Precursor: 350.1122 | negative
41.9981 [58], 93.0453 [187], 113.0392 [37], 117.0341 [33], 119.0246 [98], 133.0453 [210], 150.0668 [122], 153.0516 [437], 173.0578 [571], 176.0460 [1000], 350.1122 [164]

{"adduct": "[M-H]-", "formula": "C17H16F3N3O2", "precursor_ion": "C17H15F3N3O2-", "smiles": "CNC(=O)c1ccc(NC(=O)C(C)c2ccc(C(F)(F)F)cc2)nc1", "instrument": "Orbitrap ID-X", "collision_energy": "NCE 20/30/60 merged"}
